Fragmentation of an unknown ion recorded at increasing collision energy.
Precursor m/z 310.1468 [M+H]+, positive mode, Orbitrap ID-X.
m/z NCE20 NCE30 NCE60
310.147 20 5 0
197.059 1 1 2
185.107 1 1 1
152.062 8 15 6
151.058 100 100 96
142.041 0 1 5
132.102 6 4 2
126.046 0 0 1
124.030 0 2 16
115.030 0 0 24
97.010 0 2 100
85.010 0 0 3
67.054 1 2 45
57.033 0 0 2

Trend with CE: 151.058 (C9H11S+) dominant early, 97.010 (C5H5S+) dominant late.
FRAGMENTS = 151.058 C9H11S+; 97.010 C5H5S+; 67.054 C5H7+
FORMULA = C16H23NO3S
SMILES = CN(CC1COCCO1)C(=O)C1(c2cccs2)CCCC1
